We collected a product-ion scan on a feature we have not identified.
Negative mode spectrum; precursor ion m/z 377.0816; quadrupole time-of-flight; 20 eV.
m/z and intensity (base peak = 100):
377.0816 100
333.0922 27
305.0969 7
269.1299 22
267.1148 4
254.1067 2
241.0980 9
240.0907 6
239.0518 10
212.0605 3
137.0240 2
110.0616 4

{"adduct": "[M-H]-", "neutral_mass": "378.0886", "precursor_ion": "C17H17N2O6S-", "fragments": "333.0922 C16H17N2O4S-, 269.1299 C16H17N2O2-, 241.0980 C14H13N2O2-", "neutral_losses": "CO2 (carbon dioxide) to 333.0922", "formula": "C17H18N2O6S", "rdbe": "10", "groups": "carboxylic acid; amide; aniline nitrogen; sulfonamide; benzene ring; furan", "smiles": "Cc1oc(CNC(=O)c2ccc(N3CCCS3(=O)=O)cc2)cc1C(=O)O", "name": "5-({[4-(1,1-dioxo-1lambda6,2-thiazolidin-2-yl)phenyl]formamido}methyl)-2-methylfuran-3-carboxylic acid"}
